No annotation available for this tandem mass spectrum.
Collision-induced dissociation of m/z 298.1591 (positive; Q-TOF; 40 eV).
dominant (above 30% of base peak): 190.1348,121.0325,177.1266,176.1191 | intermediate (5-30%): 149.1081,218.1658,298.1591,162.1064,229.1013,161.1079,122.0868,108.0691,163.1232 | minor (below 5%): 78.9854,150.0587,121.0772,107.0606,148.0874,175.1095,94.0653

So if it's [M+H]+, the molecule itself is 298.1591 - 1.0073 = 297.1518 Da.
Filtering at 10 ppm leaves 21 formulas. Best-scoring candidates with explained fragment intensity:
C12H17F2N7 +1.6 ppm, 88%
C14H23N3O2S +2.4 ppm, 100%
C14H20FN3O3 +9.9 ppm, 97%
Note: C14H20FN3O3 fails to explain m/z 78.9854, but C14H23N3O2S accounts for it as CH3O2S+.
Assigned: C14H23N3O2S; ppm error +2.4; rings + double bonds 5.
Major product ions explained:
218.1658 C13H20N3+, loss of CH4O2S
190.1348 C11H16N3+, loss of C3H8O2S
176.1191 C10H14N3+, loss of C4H10O2S
161.1079 C10H13N2+, loss of C4H11NO2S
149.1081 C9H13N2+, loss of C5H11NO2S
121.0325 C4H9O2S+, loss of C10H15N3
108.0691 C6H8N2+, loss of C8H16NO2S
Substructure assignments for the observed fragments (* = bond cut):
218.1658 *CCCN1CCc2cnc(C(C)C)nc2C1
190.1348 *CN1CCc2cnc(C(C)C)nc2C1
176.1191 *N1CCc2cnc(C(C)C)nc2C1
161.1079 *CCc1cnc(C(C)C)nc1C*
Taken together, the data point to CC(C)c1ncc2c(n1)CN(CCCS(C)(=O)=O)CC2 (C14H23N3O2S).
